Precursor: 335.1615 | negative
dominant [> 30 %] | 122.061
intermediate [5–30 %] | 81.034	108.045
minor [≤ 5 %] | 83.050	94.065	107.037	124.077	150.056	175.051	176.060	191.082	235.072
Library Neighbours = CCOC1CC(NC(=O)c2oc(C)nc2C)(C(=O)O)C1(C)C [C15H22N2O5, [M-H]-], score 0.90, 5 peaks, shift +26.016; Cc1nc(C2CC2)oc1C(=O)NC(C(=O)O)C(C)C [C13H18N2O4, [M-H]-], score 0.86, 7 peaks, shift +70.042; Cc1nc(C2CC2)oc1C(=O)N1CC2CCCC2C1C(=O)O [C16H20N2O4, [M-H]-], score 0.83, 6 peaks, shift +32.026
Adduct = [M-H]-
Neutral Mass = 336.1685
Formula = C17H24N2O5
Fragments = 191.082 C10H11N2O2-, 122.061 C7H8NO-, 108.045 C6H6NO-, 94.065 C6H8N-, 81.034 C5H5O-
Smiles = C1(NC(=O)c2oc(C3CC3)nc2C)(C(=O)O)CC(OCC)C1(C)C
Instrument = Bruker timsTOF Pro 2
Collision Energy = 40 eV
Ccs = 189.9
